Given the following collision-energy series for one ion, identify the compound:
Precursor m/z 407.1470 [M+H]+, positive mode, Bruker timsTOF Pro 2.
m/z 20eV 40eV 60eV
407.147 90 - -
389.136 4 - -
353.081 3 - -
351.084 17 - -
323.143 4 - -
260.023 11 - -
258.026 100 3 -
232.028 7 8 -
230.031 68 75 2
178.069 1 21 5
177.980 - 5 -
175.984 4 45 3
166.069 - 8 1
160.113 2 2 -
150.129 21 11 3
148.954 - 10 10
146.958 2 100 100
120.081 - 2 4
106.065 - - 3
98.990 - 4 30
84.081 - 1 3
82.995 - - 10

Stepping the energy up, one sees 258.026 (C10H12NO3S2+) lose its lead to 146.958 (C4H3O2S2+).
Which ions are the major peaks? 351.084 C16H19N2O3S2+; 258.026 C10H12NO3S2+; 230.031 C9H12NO2S2+; 175.984 C5H6NO2S2+; 150.129 C10H16N+; 146.958 C4H3O2S2+
What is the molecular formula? C20H26N2O3S2
Structure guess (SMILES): CCC(C)c1ccccc1NC(=O)C1CCCN(S(=O)(=O)c2cccs2)C1
